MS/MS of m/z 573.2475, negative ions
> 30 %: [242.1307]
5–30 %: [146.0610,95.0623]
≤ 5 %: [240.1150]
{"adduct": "[2M-H]-", "neutral_mass": "287.1270", "formula": "C15H17N3O3", "smiles": "Cn1nc(C)cc1C(=O)Nc1cccc(C(C)C(=O)O)c1", "instrument": "Bruker timsTOF Pro 2", "collision_energy": "60 eV", "ccs": "228.2"}
